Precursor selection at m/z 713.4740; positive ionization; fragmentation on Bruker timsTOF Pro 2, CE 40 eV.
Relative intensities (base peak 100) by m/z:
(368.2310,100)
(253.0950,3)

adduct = [2M+Na]+
neutral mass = 345.2416
formula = C20H31N3O2
groups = amide, urea, benzene ring, piperidine
smiles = CCN(C(=O)NC1CCN(C(=O)c2ccccc2)CC1)C(C)C(C)C
